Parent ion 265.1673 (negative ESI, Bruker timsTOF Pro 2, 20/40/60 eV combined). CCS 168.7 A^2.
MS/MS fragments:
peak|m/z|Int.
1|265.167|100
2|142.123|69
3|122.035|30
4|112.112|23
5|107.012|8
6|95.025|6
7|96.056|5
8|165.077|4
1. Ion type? [M-H]-
2. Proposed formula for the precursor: C13H21N4O2-
3. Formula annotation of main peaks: 165.077 C7H9N4O-; 142.123 C8H16NO-; 122.035 C5H4N3O-; 112.112 C7H14N-; 107.012 C6H3O2-; 96.056 C4H6N3-; 95.025 C4H3N2O-
4. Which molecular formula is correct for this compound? C13H22N4O2
5. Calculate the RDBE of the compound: 5
6. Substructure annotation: urea, morpholine, pyrazole
7. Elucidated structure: CC(C)CC1COCCN1C(=O)Nc1cnn(C)c1
